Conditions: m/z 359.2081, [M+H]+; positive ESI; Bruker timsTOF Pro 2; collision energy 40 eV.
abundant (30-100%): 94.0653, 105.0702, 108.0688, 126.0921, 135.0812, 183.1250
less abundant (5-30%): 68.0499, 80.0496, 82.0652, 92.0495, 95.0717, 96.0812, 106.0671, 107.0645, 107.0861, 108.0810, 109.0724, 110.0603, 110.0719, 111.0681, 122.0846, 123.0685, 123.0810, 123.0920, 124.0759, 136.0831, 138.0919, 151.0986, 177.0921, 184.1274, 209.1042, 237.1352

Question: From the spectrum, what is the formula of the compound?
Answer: C19H26N4O3
Question: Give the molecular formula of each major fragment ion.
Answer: 237.1352 C11H17N4O2+, 183.1250 C8H15N4O+, 135.0812 C9H11O+, 126.0921 C7H12NO+, 108.0688 C6H8N2+, 105.0702 C8H9+, 94.0653 C6H8N+, 82.0652 C5H8N+
Question: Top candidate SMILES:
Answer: COC1CN(C(=O)CCOc2cccc(C)c2C)CC1c1cn(C)nn1
